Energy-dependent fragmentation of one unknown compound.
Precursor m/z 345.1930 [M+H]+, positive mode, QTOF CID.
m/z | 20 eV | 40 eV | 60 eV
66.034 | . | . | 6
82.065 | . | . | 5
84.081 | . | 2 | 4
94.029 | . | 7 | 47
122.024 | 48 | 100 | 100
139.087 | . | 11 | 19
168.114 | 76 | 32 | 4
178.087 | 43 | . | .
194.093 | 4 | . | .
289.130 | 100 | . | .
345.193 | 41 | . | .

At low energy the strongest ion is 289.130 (C14H17N4O3+), but at high energy 122.024 (C6H4NO2+) outgrows it.
{"formula": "C18H24N4O3", "smiles": "Cc1noc(C2CCCN(C(=O)c3ccc(OCC(C)C)nc3)C2)n1"}
